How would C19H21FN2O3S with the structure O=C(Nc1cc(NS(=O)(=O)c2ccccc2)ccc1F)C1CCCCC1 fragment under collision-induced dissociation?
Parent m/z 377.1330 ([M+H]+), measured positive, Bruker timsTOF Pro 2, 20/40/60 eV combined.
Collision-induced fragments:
[83.086,20] C6H11+
[98.040,28]
[125.051,39] C6H6FN2+
[126.059,31]
[141.046,3]
[208.113,3] C12H15FNO+
[235.124,8] C13H16FN2O+
[236.130,4]
[267.061,31] C12H12FN2O2S+
[377.133,100] C19H22FN2O3S+
